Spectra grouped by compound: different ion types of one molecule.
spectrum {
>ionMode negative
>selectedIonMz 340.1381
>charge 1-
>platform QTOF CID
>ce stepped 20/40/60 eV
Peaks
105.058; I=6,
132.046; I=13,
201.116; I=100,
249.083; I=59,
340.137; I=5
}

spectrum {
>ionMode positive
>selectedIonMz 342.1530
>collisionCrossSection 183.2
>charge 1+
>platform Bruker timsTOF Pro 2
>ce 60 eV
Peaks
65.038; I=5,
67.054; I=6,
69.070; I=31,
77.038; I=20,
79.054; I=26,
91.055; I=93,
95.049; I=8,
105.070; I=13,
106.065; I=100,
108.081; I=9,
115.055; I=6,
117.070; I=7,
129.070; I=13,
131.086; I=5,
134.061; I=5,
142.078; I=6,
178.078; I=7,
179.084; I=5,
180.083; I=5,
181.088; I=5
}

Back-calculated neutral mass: 341.1454 from 340.1381 as [M-H]-, 341.1457 from 342.1530 as [M+H]+.
Chemical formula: C20H23NO2S. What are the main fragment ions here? from the [M+H]+ precursor, 106.065 C7H8N+, 91.055 C7H7+, 79.054 C6H7+, 77.038 C6H5+, 69.070 C5H9+. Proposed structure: C1CCCC1C(=O)Nc1cccc(CS(=O)Cc2ccccc2)c1. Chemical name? N-[3-(phenylmethanesulfinylmethyl)phenyl]cyclopentanecarboxamide.
